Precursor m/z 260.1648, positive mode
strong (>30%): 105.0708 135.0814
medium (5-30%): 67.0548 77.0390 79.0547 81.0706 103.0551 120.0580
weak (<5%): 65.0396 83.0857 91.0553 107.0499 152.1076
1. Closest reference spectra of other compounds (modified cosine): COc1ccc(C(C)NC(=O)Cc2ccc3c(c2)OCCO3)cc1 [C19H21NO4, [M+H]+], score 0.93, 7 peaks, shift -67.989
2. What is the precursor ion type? [M+H]+
3. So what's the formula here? C16H21NO2
4. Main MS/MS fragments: 135.0814 C9H11O+, 120.0580 C8H8O+, 105.0708 C8H9+, 103.0551 C8H7+, 79.0547 C6H7+
5. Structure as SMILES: c1ccc(CCNC(=O)CC2C=CCC2)cc1OC
6. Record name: 2-(cyclopent-2-en-1-yl)-N-[2-(3-methoxyphenyl)ethyl]acetamide
7. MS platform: Bruker timsTOF Pro 2
8. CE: 40 eV
9. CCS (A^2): 161.4
